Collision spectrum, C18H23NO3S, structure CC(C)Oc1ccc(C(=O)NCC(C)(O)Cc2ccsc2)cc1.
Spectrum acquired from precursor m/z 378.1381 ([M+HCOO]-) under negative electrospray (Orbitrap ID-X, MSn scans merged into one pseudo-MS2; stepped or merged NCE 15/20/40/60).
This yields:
44.9978=753
61.9879=101
70.0297=29
92.0267=134
93.0344=55
97.0162=59
98.0246=51
108.0213=23
120.0216=285
148.0402=38
191.0585=209
234.1132=1000
314.1216=22
332.1318=363
